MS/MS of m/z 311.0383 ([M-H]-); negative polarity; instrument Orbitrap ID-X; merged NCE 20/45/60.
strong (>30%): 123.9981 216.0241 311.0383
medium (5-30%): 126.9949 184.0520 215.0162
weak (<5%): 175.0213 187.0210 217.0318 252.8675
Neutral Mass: 312.0456
Formula: C17H12O4S
Precursor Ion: C17H11O4S-
Smiles: O=C(Oc1ccc(Sc2ccc(O)cc2)cc1)c1ccco1
